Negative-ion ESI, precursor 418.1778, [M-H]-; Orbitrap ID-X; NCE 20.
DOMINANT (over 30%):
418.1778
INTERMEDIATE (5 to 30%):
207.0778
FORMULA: C24H25N3O4
FRAGMENTS: 207.0778 C10H11N2O3-
GROUPS: amide; tertiary amine; benzene ring; pyridine
SMILES: Cc1cc(C)c2[nH]c3c(c(=O)c2c1)CN(CC(=O)Nc1ccc2c(c1)OCCO2)CC3
